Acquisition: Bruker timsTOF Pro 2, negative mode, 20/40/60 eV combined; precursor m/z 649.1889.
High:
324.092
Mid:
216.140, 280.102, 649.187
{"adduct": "[2M-H]-", "formula": "C15H19NO5S", "precursor_ion": "C30H37N2O10S2-", "fragments": "324.092 C15H18NO5S-, 280.102 C14H18NO3S-, 216.140 C14H18NO-", "rdbe": "7", "smiles": "O=C(CCc1ccc(C(=O)O)cc1)NC1CCS(=O)(=O)CC1"}
